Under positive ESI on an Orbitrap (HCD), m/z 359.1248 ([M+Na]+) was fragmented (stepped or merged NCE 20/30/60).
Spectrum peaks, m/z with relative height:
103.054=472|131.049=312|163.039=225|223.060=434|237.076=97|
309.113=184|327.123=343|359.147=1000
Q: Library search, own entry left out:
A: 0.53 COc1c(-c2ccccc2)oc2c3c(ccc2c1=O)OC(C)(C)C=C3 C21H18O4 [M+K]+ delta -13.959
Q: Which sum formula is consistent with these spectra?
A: C21H20O4
Q: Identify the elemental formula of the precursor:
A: C21H20NaO4+
Q: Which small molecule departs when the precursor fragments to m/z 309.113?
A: C2H3Na
Q: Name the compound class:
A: Flavonoids / Pyranoflavonoids
Q: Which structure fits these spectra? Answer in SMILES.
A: COc1cc2c(c3c1C(=O)CC(c1ccccc1)O3)C1C(O2)C1(C)C
